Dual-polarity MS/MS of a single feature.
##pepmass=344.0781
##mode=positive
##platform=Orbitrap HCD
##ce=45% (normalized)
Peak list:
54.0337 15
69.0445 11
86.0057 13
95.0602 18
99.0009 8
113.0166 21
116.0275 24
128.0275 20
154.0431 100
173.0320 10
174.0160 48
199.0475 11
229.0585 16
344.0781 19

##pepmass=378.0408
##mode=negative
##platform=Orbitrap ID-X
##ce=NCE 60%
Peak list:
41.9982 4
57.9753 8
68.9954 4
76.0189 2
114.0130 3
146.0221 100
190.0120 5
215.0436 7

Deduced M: 343.0708 from 344.0781 as [M+H]+; 343.0714 from 378.0408 as [M+Cl]-.
1. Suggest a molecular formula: C13H12F3N5OS
2. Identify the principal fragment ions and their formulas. from the [M+H]+ precursor, 174.0160 C7H3F3NO+; 154.0431 C6H8N3S+; 128.0275 C4H6N3S+; 116.0275 C3H6N3S+; 113.0166 C4H5N2S+
3. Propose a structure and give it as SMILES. c1(N2CC(NC(=O)c3ccc(C(F)(F)F)nc3)C2)nnc(C)s1
